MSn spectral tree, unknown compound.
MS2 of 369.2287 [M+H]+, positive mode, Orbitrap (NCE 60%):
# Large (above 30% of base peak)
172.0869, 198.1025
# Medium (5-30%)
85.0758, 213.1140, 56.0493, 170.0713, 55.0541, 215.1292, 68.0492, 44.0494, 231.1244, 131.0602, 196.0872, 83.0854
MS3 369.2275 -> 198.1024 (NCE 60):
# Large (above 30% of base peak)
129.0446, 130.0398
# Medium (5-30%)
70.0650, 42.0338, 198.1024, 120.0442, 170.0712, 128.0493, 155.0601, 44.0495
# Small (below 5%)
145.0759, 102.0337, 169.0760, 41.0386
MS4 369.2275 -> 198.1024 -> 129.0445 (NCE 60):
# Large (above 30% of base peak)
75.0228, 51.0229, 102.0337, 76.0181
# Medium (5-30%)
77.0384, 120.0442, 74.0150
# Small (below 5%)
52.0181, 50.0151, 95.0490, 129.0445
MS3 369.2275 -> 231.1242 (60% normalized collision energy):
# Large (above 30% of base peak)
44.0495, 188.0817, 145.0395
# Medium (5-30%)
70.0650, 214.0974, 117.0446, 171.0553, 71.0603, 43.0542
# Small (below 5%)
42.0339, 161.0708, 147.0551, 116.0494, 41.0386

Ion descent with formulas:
C21H29N4O2+ -(C9H17NO2)-> C12H12N3+ -(C4H7N)-> C8H5N2+
C21H29N4O2+ -(C9H14O)-> C12H15N4O+
Candidate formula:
C21H28N4O2
Proposed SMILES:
CCOC(=O)c1nc(N2CCN(C3CCCCC3)CC2)c2ccccc2n1
